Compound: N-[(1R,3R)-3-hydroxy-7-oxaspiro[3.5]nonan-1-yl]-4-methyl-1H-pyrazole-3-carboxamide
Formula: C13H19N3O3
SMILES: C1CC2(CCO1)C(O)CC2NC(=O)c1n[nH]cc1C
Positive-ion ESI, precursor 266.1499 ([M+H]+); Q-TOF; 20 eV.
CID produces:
mzs = [79.055, 93.070, 95.086, 97.065, 105.070, 108.056, 109.040, 122.097, 123.081, 126.067, 138.067, 140.107, 218.130, 230.129, 248.140, 266.150];
intensities = [20, 75, 49, 21, 61, 62, 1000, 52, 313, 473, 172, 198, 68, 63, 262, 464];
ann = ["C6H7+", "C7H9+", "C7H11+", "C6H9O+", "C8H9+", "C5H6N3+", "C5H5N2O+", "C8H12N+", "C8H11O+", "C5H8N3O+", "C6H8N3O+", "C8H14NO+", "C12H16N3O+", "C13H16N3O+", "C13H18N3O2+", "C13H20N3O3+"]
